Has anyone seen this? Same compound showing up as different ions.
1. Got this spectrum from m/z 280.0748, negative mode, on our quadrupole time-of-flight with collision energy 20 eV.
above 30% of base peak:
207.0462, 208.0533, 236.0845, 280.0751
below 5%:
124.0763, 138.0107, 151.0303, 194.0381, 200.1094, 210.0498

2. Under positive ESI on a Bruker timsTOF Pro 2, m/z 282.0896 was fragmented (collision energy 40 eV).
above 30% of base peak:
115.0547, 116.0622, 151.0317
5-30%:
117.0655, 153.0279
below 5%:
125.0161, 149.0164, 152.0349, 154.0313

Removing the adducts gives 281.0821 from 280.0748 as [M-H]-, 281.0823 from 282.0896 as [M+H]+.
1. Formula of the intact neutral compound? C14H16ClNO3
2. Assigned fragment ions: from the [M-H]- precursor, 236.0845 C13H15ClNO-, 208.0533 C11H11ClNO-
3. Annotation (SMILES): CCN(CC(=O)O)C(=O)C1(c2cccc(Cl)c2)CC1
